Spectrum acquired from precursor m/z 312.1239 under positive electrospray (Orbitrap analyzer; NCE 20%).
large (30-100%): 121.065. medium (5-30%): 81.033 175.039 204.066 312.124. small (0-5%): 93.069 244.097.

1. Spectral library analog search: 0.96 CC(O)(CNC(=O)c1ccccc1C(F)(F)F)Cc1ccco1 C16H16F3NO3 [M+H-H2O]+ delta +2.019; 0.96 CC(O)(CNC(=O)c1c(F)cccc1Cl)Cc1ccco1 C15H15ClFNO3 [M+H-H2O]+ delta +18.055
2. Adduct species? [M+H-H2O]+
3. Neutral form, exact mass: 329.1263
4. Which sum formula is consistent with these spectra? C18H19NO5
5. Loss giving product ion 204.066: C7H8O
6. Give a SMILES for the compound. COc1cccc2cc(C(=O)NCC(C)(O)Cc3ccco3)oc12
